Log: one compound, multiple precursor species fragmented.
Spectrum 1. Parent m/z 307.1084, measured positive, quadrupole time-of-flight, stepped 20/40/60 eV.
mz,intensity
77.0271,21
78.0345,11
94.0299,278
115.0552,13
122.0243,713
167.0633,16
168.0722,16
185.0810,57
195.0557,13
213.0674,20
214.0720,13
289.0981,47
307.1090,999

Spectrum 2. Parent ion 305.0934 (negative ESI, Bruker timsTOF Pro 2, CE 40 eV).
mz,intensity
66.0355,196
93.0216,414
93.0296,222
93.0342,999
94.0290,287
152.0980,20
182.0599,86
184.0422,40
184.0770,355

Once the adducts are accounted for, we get 306.1011 from 307.1084 as [M+H]+; 306.1007 from 305.0934 as [M-H]-.
FORMULA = C18H14N2O3
FRAGMENTS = from the [M-H]- precursor, 184.0770 C12H10NO-, 94.0290 C5H4NO-, 93.0342 C6H5O-, 93.0216 C5H3NO-, 66.0355 C4H4N-
SMILES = O=C(Nc1ccccc1Oc1ccccc1)c1cc[nH]c(=O)c1
